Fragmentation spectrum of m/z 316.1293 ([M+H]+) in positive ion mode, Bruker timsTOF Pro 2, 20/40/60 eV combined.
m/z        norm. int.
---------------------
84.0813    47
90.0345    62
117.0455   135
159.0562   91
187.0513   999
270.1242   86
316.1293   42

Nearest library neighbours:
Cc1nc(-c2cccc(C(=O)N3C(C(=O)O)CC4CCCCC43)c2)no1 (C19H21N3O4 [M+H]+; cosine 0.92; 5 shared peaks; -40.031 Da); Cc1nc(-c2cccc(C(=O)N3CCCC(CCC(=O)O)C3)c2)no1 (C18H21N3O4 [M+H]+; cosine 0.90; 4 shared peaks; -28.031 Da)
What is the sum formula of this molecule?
C16H17N3O4
MS2 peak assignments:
187.0513 C10H7N2O2+; 159.0562 C9H7N2O+; 117.0455 C7H5N2+
Which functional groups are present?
carboxylic acid; amide; benzene ring; piperidine
Structure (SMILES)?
Cc1nc(-c2cccc(C(=O)N3CCCCC3C(=O)O)c2)no1
Name:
(2R)-1-[3-(5-methyl-1,2,4-oxadiazol-3-yl)benzoyl]piperidine-2-carboxylic acid
